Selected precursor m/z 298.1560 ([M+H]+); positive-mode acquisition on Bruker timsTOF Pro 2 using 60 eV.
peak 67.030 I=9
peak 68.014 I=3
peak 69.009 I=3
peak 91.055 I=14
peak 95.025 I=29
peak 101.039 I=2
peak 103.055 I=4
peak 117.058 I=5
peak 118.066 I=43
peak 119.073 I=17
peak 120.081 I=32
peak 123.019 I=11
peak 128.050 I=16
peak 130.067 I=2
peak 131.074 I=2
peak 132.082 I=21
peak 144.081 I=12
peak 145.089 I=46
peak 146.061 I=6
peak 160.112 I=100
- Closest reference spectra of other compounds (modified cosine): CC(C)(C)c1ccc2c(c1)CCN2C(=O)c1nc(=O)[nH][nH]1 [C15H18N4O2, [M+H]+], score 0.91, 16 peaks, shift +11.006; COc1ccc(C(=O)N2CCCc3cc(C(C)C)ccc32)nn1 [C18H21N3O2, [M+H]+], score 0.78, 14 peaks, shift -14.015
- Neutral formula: C17H19N3O2
- Main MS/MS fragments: 160.112 C11H14N+; 145.089 C10H11N+; 120.081 C8H10N+; 118.066 C8H8N+; 95.025 C4H3N2O+
- Identify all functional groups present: amide, benzene ring
- Output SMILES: CC(C)(C)c1ccc2c(c1)CCN2C(=O)c1ccc(=O)[nH]n1
